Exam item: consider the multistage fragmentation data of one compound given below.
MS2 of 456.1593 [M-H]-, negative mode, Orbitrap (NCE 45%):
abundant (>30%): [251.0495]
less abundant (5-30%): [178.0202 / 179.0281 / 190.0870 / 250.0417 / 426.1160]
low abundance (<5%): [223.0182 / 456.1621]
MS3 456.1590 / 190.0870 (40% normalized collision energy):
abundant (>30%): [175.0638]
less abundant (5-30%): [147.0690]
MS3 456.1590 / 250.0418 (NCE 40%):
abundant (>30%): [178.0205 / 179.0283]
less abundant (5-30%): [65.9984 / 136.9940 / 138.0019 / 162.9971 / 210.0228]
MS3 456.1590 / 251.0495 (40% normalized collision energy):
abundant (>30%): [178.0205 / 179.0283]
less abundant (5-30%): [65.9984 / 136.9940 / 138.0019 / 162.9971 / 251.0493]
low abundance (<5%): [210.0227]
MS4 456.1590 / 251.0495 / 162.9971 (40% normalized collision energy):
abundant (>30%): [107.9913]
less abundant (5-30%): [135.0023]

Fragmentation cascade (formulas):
C23H26N3O5S-, minus C12H14N2O3S gives C11H12NO2-
C23H26N3O5S-, minus C12H15NO2 gives C11H11N2O3S-, minus C4H8O2 gives C7H3N2OS-
Formula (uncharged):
C23H27N3O5S
Connectivity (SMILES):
O=c1[nH]c(CN2CCc3cc(OC)c(OC)cc3C2C)nc2sc(C(=O)OCC)c(C)c12
